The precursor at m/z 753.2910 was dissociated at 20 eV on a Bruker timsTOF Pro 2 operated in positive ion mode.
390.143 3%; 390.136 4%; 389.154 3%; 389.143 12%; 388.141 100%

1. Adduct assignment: [2M+Na]+
2. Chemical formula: C18H24ClN3O3
